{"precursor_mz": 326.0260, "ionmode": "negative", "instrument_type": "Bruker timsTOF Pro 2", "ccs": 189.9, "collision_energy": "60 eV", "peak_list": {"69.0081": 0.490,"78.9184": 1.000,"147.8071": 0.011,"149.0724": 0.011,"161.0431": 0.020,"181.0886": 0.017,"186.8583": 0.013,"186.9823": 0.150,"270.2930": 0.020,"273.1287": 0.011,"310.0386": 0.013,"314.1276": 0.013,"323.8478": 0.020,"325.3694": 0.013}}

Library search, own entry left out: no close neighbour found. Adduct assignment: [M-H]-. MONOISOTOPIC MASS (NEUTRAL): 327.0331. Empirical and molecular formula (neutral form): C11H14BrN5O2. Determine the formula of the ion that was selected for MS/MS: C11H13BrN5O2-. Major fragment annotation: 78.9184 Br-; 69.0081 C2HN2O-. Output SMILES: CC(C)c1n[nH]c(C(=O)NC(C)c2ncon2)c1Br.
